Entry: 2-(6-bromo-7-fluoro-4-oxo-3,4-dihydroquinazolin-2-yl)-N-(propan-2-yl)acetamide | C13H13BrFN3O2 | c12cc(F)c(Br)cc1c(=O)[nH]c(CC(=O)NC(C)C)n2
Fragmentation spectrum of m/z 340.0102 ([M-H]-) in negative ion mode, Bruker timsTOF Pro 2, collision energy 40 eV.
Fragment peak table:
78.919 202 Br-
175.031 230 C9H4FN2O-
254.958 999 C9H5BrFN2O-
